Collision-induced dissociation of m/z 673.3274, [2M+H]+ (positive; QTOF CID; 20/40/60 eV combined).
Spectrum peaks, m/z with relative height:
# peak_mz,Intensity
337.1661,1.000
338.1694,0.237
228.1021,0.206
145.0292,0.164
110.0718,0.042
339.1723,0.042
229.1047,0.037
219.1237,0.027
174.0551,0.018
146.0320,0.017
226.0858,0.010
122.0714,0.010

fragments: 337.1661 C19H21N4O2+, 228.1021 C14H14NO2+, 145.0292 C9H5O2+
formula: C19H20N4O2
groups: amide, aniline nitrogen, benzene ring, piperidine, furan
smiles: CN(c1cccnn1)C1CCN(C(=O)c2cc3ccccc3o2)CC1
name: N-[1-(1-benzofuran-2-carbonyl)piperidin-4-yl]-N-methylpyridazin-3-amine
